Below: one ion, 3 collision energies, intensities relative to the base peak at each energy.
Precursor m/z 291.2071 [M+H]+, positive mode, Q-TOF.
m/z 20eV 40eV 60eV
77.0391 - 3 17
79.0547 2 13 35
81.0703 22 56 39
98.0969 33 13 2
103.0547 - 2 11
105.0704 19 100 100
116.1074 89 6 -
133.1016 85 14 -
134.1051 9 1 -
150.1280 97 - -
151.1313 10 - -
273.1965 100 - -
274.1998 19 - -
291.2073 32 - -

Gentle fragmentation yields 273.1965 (C17H25N2O+) as the main ion, while stronger fragmentation makes 105.0704 (C8H9+) the main ion.
Identify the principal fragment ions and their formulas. 273.1965 C17H25N2O+; 150.1280 C10H16N+; 133.1016 C10H13+; 116.1074 C6H14NO+; 105.0704 C8H9+; 103.0547 C8H7+; 98.0969 C6H12N+; 81.0703 C6H9+. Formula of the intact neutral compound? C17H26N2O2. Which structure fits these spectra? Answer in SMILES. Cc1cccc(C(C)CNC(=O)NCC2CCC(O)C2)c1. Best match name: 3-[(3-hydroxycyclopentyl)methyl]-1-[2-(3-methylphenyl)propyl]urea.
